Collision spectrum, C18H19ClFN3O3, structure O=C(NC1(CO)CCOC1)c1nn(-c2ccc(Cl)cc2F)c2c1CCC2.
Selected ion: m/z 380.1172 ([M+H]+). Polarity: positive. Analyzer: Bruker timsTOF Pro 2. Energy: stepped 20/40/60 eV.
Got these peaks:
169.0097	19
235.0441	4	C12H9ClFN2+
262.0554	10	C13H10ClFN3+
263.0396	100	C13H9ClFN2O+
280.0654	2	C13H12ClFN3O+
281.0494	6
362.1082	6	C18H18ClFN3O2+
380.1177	65	C18H20ClFN3O3+
